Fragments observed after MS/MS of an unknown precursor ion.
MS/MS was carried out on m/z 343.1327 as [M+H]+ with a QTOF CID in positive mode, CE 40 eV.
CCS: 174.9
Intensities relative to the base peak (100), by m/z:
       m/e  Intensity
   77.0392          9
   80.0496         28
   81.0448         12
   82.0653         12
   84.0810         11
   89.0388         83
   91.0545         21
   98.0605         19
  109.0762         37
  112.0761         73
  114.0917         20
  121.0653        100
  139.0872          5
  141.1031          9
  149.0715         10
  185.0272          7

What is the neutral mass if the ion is [M+H]+? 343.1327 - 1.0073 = 342.1254 Da.
Taking C15H22N2O5S from the 75 candidates at 10 ppm (+1.4 ppm error, RDBE 6).
Main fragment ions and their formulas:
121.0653 C8H9O+, loss of C7H14N2O4S
114.0917 C6H12NO+, loss of C9H11NO4S
112.0761 C6H10NO+, loss of C9H13NO4S
109.0762 C6H9N2+, loss of C9H14O5S
98.0605 C5H8NO+, loss of C10H15NO4S
91.0545 C7H7+, loss of C8H16N2O5S; benzyl/tropylium
89.0388 C7H5+, loss of C8H18N2O5S
82.0653 C5H8N+, loss of C10H15NO5S
80.0496 C5H6N+, loss of C10H17NO5S
Suggested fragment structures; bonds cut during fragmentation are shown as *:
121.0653 *c1cccc(COC)c1
114.0917 *N1CCCC1(*)COC
112.0761 *N1CCCC1(*)COC
91.0545 *Cc1cccc(*)c1
Hence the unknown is COCc1cccc(S(=O)(=O)N2CCCC2(COC)C(N)=O)c1, corresponding to C15H22N2O5S.
